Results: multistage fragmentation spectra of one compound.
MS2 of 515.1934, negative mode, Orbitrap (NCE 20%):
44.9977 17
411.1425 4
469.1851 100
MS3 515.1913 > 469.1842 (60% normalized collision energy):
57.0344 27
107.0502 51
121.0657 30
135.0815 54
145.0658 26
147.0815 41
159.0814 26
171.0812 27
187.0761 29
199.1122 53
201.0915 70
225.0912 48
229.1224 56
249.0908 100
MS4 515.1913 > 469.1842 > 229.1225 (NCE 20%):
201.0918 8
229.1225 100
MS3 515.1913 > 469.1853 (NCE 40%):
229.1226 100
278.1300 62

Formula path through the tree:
C27H31O10- -(CH2O2)-> C26H29O8- -(C11H12O6)-> C15H17O2-
Adduct	[M+HCOO]-
Formula	C26H30O8
Class	Triterpenoids
Np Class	Terpenoids > Triterpenoids
Smiles	CC1(C)OC2CC(=O)OCC23C1CC(=O)C1(C)C3CCC2(C)C(c3ccoc3)OC(=O)C3OC321
Name	Limonin
Reported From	Citrus reticulata, Citrus medica, Citrus deliciosa, among others
